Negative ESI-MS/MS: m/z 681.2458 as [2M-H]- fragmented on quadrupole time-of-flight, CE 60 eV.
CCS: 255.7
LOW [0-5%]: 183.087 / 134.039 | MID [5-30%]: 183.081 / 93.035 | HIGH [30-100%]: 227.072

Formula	C19H19NO5
Smiles	OC(=O)C1COCCN1C(=O)c1ccc(COc2ccccc2)cc1
